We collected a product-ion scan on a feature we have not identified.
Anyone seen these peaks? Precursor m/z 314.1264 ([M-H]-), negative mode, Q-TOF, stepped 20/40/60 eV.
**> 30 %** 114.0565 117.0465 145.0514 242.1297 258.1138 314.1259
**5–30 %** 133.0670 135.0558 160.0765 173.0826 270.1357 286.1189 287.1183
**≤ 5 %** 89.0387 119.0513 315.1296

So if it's [M-H]-, the molecule itself is 314.1264 + 1.0073 = 315.1337 Da.
My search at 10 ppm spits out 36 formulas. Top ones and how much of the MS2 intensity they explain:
C15H17N5O3 +1.7 ppm, 99%
C12H18FN5O4 -1.9 ppm, 99%
C13H22N3O4P -3.5 ppm, 99%
C9H18N9O2P +5.0 ppm, 96%
C12H21N5O3S -9.0 ppm, 86%
Fragment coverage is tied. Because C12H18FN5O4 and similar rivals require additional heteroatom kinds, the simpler C15H17N5O3 is chosen (+1.7 ppm; RDBE 10).
Observed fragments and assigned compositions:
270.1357 C14H16N5O-, loss of carbon dioxide (CO2)
173.0826 C9H9N4-, loss of C6H7NO3
145.0514 C7H5N4-, loss of C8H11NO3
114.0565 C5H8NO2-, loss of C10H8N4O
Cleavage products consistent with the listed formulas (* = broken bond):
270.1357 *C1CCN(C(=O)C(C)n2nnc(-c3ccccc3)n2)C1
173.0826 *C(C)n1nnc(-c2ccccc2)n1
145.0514 *n1nnc(-c2ccccc2)n1
114.0565 *N1CCC(C(=O)O)C1
The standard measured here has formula C15H17N5O3 and structure CC(C(=O)N1CCC(C(=O)O)C1)n1nnc(-c2ccccc2)n1.
